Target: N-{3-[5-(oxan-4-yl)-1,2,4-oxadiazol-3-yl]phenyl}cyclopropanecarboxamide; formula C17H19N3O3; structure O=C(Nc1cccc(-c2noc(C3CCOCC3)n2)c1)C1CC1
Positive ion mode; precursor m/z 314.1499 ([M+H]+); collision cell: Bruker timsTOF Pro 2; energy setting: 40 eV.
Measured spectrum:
65.0392 | 0.02 C5H5+
85.0659 | 0.19 C5H9O+
93.0578 | 0.12 C6H7N+
117.0450 | 0.04 C7H5N2+
132.0556 | 0.09 C7H6N3+
132.0808 | 0.34 C9H10N+
133.0390 | 0.03 C7H5N2O+
134.0712 | 1.00 C7H8N3+
146.0718 | 0.18 C8H8N3+
157.0762 | 0.09 C10H9N2+
160.0512 | 0.07 C8H6N3O+
202.0991 | 0.10
203.1018 | 0.30
218.1172 | 0.03
260.1405 | 0.03 C14H18N3O2+
CCS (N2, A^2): 188.9
